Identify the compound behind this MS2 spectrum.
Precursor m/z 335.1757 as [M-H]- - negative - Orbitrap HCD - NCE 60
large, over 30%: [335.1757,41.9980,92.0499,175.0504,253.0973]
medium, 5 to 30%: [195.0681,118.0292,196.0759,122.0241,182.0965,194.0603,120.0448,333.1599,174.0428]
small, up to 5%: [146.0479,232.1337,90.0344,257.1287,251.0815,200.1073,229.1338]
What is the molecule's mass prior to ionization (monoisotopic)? 336.1838. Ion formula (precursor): C21H23N2O2-. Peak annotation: 175.0504 C9H7N2O2-; 92.0499 C6H6N-; 41.9980 CNO-. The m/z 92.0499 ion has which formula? C6H6N-. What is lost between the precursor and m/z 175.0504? C12H16. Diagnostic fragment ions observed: 41.9980 = cyanate. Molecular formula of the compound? C21H24N2O2. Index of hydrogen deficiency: 11. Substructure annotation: amide, benzene ring. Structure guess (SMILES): CN(C(=O)c1cccc(NC(=O)c2ccccc2)c1)C1CCCCC1. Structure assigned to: 3-(benzoylamino)-N-cyclohexyl-N-methylbenzamide.
